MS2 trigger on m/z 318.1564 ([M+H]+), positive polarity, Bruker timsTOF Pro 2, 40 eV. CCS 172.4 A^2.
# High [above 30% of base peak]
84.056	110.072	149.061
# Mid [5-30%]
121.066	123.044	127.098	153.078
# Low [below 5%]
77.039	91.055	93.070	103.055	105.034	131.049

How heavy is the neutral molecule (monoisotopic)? 317.1488. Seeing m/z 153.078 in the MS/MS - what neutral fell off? C9H11NO2. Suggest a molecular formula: C15H19N5O3. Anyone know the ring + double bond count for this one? 9. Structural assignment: CC(NC(=O)NCc1ccc2c(c1)OCCO2)c1nncn1C.
